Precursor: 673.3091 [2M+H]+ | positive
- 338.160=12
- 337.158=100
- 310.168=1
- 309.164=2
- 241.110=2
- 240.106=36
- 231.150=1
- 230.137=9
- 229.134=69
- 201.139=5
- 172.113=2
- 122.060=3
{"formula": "C17H24N2O3S", "fragments": "337.158 C17H25N2O3S+, 240.106 C12H18NO2S+, 229.134 C14H17N2O+", "smiles": "CC(C)S(=O)(=O)Cc1cccc(NC2CCN(C3CC3)C2=O)c1", "instrument": "Bruker timsTOF Pro 2", "collision_energy": "40 eV", "ccs": "247.9"}
